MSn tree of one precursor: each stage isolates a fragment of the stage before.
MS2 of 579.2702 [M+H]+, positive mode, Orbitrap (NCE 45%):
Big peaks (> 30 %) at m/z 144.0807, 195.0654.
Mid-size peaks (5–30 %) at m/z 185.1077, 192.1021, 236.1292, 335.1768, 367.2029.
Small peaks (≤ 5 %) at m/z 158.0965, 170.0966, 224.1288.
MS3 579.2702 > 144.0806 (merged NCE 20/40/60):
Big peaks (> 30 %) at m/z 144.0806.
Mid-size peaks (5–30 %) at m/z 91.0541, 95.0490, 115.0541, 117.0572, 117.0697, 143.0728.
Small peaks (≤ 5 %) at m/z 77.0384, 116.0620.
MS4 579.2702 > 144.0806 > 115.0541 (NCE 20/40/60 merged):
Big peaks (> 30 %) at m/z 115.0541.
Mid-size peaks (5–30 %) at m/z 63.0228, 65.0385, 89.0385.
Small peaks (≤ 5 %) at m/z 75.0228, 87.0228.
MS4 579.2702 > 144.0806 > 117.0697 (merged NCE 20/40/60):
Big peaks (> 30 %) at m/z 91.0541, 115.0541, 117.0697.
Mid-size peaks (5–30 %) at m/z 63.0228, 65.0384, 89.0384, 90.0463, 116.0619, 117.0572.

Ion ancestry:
C32H39N2O8+ -(C22H29NO8)-> C10H10N+ -(CH3N)-> C9H7+
C32H39N2O8+ -(C22H29NO8)-> C10H10N+ -(CHN)-> C9H9+
1. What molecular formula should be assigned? C32H38N2O8
2. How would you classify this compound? Alkaloids and derivatives > Yohimbine alkaloids
3. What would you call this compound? Deserpidine
4. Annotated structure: COC(=O)C1C2CC3c4[nH]c5ccccc5c4CCN3CC2CC(OC(=O)c2cc(OC)c(OC)c(OC)c2)C1OC
5. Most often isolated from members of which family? Apocynaceae
